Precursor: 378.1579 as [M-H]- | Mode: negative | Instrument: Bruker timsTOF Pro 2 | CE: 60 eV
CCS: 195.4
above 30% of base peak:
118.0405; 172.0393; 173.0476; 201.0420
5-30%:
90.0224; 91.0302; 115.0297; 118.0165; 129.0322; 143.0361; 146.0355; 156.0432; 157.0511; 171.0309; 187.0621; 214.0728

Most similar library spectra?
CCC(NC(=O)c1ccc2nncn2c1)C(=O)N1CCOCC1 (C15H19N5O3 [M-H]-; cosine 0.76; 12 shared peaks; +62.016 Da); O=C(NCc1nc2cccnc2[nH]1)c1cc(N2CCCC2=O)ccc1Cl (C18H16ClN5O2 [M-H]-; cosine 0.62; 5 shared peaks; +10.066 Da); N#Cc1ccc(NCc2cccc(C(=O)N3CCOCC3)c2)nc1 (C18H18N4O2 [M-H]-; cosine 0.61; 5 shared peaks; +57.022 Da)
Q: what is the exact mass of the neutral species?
379.1644
Possible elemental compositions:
C15H30ClF3NO2P (-0.8 ppm), C13H26F4N3O3P (+1.0 ppm), C20H21N5O3 (+1.9 ppm), C19H26ClN3O3 (-2.9 ppm), C17H25ClF3N3O (+3.6 ppm); 78 CHNOPSFCl formulas within 10 ppm
Formula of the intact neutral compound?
C20H21N5O3
Suggested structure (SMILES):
O=C(NC(Cc1ccccc1)C(=O)N1CCOCC1)c1ccc2nncn2c1
